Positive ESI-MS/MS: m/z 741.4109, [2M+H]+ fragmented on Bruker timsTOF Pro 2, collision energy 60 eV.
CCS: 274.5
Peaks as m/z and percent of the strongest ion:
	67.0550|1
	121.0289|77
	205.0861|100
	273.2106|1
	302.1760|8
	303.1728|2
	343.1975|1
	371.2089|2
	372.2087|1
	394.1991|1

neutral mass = 370.2005
precursor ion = C40H53N8O6+
formula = C20H26N4O3
smiles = O=C(c1ccc(OC2CCOCC2)cc1)N1CCCC(Cn2ccnn2)C1
